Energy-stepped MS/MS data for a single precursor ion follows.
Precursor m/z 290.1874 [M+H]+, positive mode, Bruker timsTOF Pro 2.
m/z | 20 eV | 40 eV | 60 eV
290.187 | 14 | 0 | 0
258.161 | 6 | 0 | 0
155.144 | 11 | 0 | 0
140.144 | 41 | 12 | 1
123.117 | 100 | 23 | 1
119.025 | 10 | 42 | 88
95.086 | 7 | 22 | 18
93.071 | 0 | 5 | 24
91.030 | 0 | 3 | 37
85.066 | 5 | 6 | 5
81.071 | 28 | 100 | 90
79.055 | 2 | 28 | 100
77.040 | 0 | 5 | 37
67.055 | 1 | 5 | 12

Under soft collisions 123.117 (C9H15+) leads; under hard collisions 79.055 (C6H7+) leads.
Fragments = 155.144 C10H19O+, 140.144 C9H18N+, 123.117 C9H15+, 119.025 C6H3N2O+, 95.086 C7H11+, 93.071 C7H9+, 91.030 C5H3N2+, 81.071 C6H9+
Formula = C16H23N3O2
Smiles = CCC1(CC)C(NC(=O)c2c[nH]c(C#N)c2)C(C)C1OC
